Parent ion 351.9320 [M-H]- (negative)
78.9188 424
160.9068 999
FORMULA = C10H12BrNO4S2
PRECURSOR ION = C10H11BrNO4S2-
FRAGMENTS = 160.9068 C4H2BrS-, 78.9188 Br-
GROUPS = carboxylic acid, sulfonamide, pyrrolidine, thiophene, aryl bromide
SMILES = CC1CCC(C(=O)O)N1S(=O)(=O)c1sccc1Br
NAME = rac-(2R,5R)-1-[(3-bromothiophen-2-yl)sulfonyl]-5-methylpyrrolidine-2-carboxylic acid
INSTRUMENT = Bruker timsTOF Pro 2
COLLISION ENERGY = 40 eV
CCS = 225.7
